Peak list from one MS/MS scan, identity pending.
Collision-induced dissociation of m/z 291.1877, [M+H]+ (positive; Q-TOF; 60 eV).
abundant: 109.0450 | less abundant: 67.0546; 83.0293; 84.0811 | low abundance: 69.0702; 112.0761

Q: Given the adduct [M+H]+, what is the neutral mass? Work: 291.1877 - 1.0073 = 290.1804 Da.
Mass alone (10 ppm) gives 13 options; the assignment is C17H23FN2O, error +3.4 ppm, RDBE 7.
Main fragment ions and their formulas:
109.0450 C7H6F+, loss of C10H18N2O; fluorobenzyl
84.0811 C5H10N+, loss of C12H14FNO
67.0546 C5H7+, loss of C12H17FN2O
Give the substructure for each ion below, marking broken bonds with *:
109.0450 *Cc1ccc(F)cc1
84.0811 *C1CCC(N)C1
67.0546 *C1CCC(*)C1
Pretty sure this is NC1CCC(C(=O)N(Cc2ccc(F)cc2)CC2CC2)C1 - formula checks out as C17H23FN2O.
